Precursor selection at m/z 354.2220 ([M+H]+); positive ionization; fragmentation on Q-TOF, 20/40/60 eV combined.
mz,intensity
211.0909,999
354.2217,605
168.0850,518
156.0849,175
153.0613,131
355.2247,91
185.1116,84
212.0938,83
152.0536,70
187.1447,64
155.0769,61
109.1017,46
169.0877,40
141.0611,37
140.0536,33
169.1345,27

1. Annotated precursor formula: C18H32N3O2S+
2. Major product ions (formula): 211.0909 C10H15N2OS+; 185.1116 C9H17N2S+; 168.0850 C9H14NS+; 156.0849 C8H14NS+; 153.0613 C8H11NS+
3. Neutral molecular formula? C18H31N3O2S
4. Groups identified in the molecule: urea; thiazole
5. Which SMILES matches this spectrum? CC1(C)CC(NC(=O)NCCc2nc(C(C)(C)C)cs2)C(C)(C)O1
